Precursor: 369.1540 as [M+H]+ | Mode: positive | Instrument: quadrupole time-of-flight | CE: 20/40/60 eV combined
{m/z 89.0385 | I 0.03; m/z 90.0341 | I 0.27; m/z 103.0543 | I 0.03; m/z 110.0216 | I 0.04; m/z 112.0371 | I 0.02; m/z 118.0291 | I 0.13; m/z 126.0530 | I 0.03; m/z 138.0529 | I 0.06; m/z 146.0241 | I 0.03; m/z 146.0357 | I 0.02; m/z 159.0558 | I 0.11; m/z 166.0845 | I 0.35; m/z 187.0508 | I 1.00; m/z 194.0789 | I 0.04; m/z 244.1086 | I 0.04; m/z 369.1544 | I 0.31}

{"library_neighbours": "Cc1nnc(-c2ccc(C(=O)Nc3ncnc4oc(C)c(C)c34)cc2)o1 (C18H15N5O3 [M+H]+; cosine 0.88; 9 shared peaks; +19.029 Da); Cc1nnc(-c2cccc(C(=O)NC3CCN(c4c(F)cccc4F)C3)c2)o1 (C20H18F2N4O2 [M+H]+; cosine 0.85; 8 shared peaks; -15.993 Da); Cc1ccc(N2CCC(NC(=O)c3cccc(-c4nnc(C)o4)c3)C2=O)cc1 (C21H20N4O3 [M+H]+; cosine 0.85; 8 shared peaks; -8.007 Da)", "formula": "C17H19F3N4O2", "groups": "amide; tertiary amine; benzene ring; trifluoromethyl", "smiles": "Cc1nnc(-c2ccc(C(=O)N3CCCN(CC(F)(F)F)CC3)cc2)o1", "name": "1-[4-(5-methyl-1,3,4-oxadiazol-2-yl)benzoyl]-4-(2,2,2-trifluoroethyl)-1,4-diazepane"}
